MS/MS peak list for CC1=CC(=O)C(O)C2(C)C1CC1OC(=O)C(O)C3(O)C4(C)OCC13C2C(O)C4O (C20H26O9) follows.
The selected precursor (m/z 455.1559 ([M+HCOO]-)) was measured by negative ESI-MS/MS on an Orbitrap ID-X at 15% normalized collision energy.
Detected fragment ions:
44.9978 20 CHO2-
391.1388 409 C20H23O8-
409.1492 999 C20H25O9-
455.1547 49
